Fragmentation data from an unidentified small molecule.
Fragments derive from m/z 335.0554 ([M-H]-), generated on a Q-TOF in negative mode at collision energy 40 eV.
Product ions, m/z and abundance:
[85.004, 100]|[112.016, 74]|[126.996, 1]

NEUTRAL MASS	336.0625
FORMULA	C14H13ClN4O4
RDBE	10
SMILES	O=C(NC1CCCOc2cc(Cl)ccc21)c1n[nH]cc1[N+](=O)[O-]
